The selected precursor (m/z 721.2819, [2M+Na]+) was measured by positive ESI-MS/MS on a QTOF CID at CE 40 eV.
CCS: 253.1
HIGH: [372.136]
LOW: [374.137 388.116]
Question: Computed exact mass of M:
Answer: 349.1460
Question: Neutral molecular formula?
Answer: C17H23N3O3S
